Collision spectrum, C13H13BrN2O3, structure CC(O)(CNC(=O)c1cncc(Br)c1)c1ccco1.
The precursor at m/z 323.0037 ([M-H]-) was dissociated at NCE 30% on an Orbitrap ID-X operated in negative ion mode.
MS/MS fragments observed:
BEGIN PEAKS
    {41.998, 5%} CNO-
    {70.029, 4%} C3H4NO-
    {78.918, 28%} Br-
    {98.024, 29%} C4H4NO2-
    {121.040, 3%} C6H5N2O-
    {155.945, 4%} C5H3BrN-
    {254.976, 100%} C9H8BrN2O2-
    {323.003, 8%} C13H12BrN2O3-
END PEAKS
